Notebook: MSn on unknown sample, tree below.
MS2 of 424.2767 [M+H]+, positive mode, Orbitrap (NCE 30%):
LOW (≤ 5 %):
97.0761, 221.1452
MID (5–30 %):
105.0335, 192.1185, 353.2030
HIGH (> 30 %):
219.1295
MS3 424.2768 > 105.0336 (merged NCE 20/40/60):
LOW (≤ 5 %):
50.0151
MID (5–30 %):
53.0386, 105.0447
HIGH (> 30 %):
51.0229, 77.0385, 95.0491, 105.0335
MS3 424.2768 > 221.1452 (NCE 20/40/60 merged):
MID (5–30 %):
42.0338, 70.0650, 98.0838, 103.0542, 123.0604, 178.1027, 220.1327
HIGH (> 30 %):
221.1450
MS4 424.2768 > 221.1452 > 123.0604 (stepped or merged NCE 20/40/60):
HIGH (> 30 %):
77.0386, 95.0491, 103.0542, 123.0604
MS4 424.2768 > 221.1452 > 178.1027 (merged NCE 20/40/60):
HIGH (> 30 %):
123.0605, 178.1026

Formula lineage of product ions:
C26H35FN3O+ -(C19H30FN3)-> C7H5O+
C26H35FN3O+ -(C13H17NO)-> C13H18FN2+ -(C5H10N2)-> C8H8F+
C26H35FN3O+ -(C13H17NO)-> C13H18FN2+ -(C2H5N)-> C11H13FN+
1. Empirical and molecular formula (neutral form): C26H34FN3O
2. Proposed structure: CC(CN1CCN(CC(c2ccc(F)cc2)N2CCCC2)CC1)C(=O)c1ccccc1
3. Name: 3-{4-[2-(4-fluorophenyl)-2-(1-pyrrolidinyl)ethyl]-1-piperazinyl}-2-methyl-1-phenyl-1-propanone
